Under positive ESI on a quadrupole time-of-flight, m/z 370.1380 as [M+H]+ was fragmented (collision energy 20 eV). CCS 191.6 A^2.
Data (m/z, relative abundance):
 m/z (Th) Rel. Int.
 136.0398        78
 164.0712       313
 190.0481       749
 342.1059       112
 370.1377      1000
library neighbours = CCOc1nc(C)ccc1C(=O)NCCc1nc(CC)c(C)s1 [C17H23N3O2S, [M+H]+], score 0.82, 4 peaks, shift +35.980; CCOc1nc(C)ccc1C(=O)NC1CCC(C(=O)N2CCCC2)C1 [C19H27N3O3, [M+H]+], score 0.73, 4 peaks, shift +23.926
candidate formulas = C20H20FN3OS (-1.1 ppm), C14H19F4N3O4 (-1.2 ppm), C17H18F3N3O3 (+1.9 ppm), C14H25ClF5NS (-2.5 ppm), C22H18F3NO (-9.0 ppm); 94 CHNOPSFCl formulas within 10 ppm
formula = C17H18F3N3O3
smiles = CCOc1nc(C)ccc1C(=O)NCc1ccc(OCC(F)(F)F)nc1
